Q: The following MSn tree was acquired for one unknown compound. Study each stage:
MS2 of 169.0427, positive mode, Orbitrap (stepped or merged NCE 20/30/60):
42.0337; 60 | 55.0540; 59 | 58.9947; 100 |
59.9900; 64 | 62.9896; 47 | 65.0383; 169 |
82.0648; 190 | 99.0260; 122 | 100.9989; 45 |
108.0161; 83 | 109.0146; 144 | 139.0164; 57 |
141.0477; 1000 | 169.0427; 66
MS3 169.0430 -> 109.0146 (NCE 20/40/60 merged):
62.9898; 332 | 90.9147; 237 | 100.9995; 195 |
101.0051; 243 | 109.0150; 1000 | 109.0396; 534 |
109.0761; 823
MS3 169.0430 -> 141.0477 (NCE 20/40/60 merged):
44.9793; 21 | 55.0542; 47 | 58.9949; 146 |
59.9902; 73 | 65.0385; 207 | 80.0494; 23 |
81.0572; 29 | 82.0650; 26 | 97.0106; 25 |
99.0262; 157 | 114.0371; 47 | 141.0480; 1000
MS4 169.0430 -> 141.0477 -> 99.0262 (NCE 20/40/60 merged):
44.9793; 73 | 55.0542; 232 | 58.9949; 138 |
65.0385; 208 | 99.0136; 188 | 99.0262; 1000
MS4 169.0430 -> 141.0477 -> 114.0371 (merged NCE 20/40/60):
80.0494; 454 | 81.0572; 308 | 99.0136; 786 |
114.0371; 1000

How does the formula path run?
C7H9N2OS+ -(CO)-> C6H9N2S+ -(CH2N2)-> C5H7S+
C7H9N2OS+ -(CO)-> C6H9N2S+ -(CHN)-> C5H8NS+
- Ion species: [M+H-H2O]+
- Predicted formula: C7H10N2O2S
- Proposed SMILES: c1(C(=O)O)nc(N)sc1C(C)C
- Identified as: 2-amino-5-isopropylthiazole-4-carboxylic acid
